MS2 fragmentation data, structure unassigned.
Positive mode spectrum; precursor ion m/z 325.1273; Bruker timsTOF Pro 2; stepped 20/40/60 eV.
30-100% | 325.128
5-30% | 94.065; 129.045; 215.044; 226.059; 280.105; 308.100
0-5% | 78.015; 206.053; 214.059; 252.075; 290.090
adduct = [M+H]+
precursor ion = C15H16F3N4O+
formula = C15H15F3N4O
smiles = n1c(C(F)(F)F)nc2ccccc2c1N1CCCC(C(N)=O)C1
